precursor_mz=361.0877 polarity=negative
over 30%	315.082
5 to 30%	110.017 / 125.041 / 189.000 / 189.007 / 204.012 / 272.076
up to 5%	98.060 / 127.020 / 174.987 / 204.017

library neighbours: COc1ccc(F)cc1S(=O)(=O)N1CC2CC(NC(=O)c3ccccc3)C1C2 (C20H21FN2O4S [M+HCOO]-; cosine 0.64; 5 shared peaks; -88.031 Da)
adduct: [M+HCOO]-
formula: C13H17FN2O4S
fragments: 315.082 C13H16FN2O4S-, 272.076 C12H15FNO3S-, 125.041 C7H6FO-
neutral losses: CH2O2 (formic acid from the adduct) to 315.082
smiles: COc1cc(S(=O)(=O)N2CC(C)C(C(N)=O)C2)ccc1F
instrument: Bruker timsTOF Pro 2
collision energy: 20/40/60 eV combined
ccs: 174.0
